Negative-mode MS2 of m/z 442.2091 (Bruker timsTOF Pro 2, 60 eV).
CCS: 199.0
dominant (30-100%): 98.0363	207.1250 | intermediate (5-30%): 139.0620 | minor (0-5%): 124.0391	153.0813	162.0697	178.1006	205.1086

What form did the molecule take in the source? [M+HCOO]-. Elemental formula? C21H27N5O3. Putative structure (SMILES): Cn1c(C2C(C3CC3)CCN2C(=O)NCc2cccc3c2CCOC3)n[nH]c1=O.
